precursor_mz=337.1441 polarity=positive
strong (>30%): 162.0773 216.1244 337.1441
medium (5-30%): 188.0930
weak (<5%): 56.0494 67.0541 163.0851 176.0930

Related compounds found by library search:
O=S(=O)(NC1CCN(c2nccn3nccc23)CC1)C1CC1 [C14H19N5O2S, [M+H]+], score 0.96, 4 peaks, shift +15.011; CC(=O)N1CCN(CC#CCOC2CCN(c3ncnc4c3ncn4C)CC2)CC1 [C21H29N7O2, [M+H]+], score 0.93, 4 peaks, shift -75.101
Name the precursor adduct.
[M+H]+
Possible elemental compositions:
C14H20N6O2S (-0.1 ppm), C16H23F3O2S (-0.8 ppm), C15H26Cl2N2O2 (-0.9 ppm), C13H21F5O4 (+2.4 ppm), C13H24F4O3S (-4.2 ppm); 31 CHNOPSFCl formulas within 5 ppm
Predicted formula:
C14H20N6O2S
Key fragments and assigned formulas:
216.1244 C11H14N5+; 188.0930 C9H10N5+; 162.0773 C7H8N5+; 67.0541 C5H7+
Putative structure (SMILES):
C1CC1S(=O)(=O)NC1CCN(c2ncnc3c2cnn3C)CC1
MS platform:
Orbitrap ID-X
Which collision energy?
stepped or merged NCE 20/45/60
